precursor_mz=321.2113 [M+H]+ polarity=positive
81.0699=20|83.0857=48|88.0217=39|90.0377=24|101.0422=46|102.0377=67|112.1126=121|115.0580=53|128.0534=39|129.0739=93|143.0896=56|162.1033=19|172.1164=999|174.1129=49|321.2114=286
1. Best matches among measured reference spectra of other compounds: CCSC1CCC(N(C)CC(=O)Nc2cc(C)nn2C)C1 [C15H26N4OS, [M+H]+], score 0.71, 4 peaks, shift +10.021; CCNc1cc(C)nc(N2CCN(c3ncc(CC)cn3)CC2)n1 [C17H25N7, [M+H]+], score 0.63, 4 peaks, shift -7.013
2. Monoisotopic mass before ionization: 320.2035
3. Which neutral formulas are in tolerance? C17H28N4S (+1.7 ppm), C14H29FN4OS (-1.8 ppm), C16H33ClN2S (-4.0 ppm); 14 CHNOPSFCl formulas within 10 ppm
4. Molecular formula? C17H28N4S
5. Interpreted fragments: 172.1164 C9H18NS+, 143.0896 C8H15S+, 129.0739 C7H13S+, 115.0580 C6H11S+, 112.1126 C7H14N+, 102.0377 C4H8NS+, 101.0422 C5H9S+, 83.0857 C6H11+
6. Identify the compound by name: 4-[(4,5-dicyclopropyl-4H-1,2,4-triazol-3-yl)methyl]-2,2-diethylthiomorpholine
7. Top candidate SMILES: CCC1(CC)CN(Cc2nnc(C3CC3)n2C2CC2)CCS1
8. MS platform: Bruker timsTOF Pro 2
9. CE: stepped 20/40/60 eV
10. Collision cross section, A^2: 181.8
